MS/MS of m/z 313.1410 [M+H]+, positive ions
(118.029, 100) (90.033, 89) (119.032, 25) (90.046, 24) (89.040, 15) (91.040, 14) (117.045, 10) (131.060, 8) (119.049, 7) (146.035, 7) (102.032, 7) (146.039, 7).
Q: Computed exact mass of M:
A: 312.1335
Q: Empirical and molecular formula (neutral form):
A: C15H16N6O2
Q: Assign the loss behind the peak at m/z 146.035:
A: C8H13N3O
Q: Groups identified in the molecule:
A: amide, benzene ring, pyrazole
Q: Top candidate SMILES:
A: O1CCCC1Cn1cc(NC(=O)c2ccc3[nH]nnc3c2)cn1
Q: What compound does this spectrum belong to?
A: N-{1-[(oxolan-2-yl)methyl]-1H-pyrazol-4-yl}-1H-1,2,3-benzotriazole-5-carboxamide
Q: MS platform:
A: Bruker timsTOF Pro 2
Q: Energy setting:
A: 60 eV
Q: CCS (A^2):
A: 182.1
